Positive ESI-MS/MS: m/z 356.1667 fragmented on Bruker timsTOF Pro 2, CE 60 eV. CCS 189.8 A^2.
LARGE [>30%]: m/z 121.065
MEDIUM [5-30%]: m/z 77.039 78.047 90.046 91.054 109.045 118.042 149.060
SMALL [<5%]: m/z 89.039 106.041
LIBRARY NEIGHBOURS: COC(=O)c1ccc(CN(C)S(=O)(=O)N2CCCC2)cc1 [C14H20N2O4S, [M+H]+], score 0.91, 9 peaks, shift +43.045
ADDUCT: [M+H]+
NEUTRAL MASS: 355.1584
FORMULA: C21H22FNO3
DIAGNOSTIC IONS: 109.045 = fluorobenzyl; 91.054 = benzyl/tropylium; 77.039 = phenyl
SMILES: c1(C2(C(=O)NCc3ccc(C(=O)OC)cc3)CCCC2)cccc(F)c1
NAME: methyl 4-({[1-(3-fluorophenyl)cyclopentyl]formamido}methyl)benzoate
